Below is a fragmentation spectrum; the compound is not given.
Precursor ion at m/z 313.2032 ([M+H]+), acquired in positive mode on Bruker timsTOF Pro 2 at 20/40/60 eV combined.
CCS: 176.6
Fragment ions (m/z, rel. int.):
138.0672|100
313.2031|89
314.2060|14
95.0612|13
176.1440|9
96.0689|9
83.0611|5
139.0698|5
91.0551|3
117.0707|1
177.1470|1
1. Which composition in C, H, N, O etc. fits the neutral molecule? C18H24N4O
2. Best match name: 2-benzyl-2-methyl-N-[(1-methyl-1H-imidazol-5-yl)methyl]pyrrolidine-1-carboxamide
3. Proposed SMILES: Cn1cncc1CNC(=O)N1CCCC1(C)Cc1ccccc1
